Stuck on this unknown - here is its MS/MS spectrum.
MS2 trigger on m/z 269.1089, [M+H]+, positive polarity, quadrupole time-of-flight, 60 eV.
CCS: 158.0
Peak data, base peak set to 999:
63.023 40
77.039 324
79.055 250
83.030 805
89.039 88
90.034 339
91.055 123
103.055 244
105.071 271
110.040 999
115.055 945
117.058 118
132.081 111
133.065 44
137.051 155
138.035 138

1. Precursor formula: C16H14FN2O+
2. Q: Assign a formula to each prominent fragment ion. 137.051 C7H6FN2+, 132.081 C9H10N+, 117.058 C8H7N+, 110.040 C6H5FN+, 103.055 C8H7+, 90.034 C6H4N+, 79.055 C6H7+, 77.039 C6H5+
3. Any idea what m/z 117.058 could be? C8H7N+
4. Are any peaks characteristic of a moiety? 77.039 = phenyl
5. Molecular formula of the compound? C16H13FN2O
6. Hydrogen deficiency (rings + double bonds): 11
7. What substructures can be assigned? alcohol, aniline nitrogen, nitrile, benzene ring, aryl fluoride
8. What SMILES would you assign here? N#Cc1cc(F)ccc1NC1c2ccccc2CC1O
9. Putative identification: 5-fluoro-2-{[(1R,2S)-2-hydroxy-2,3-dihydro-1H-inden-1-yl]amino}benzonitrile
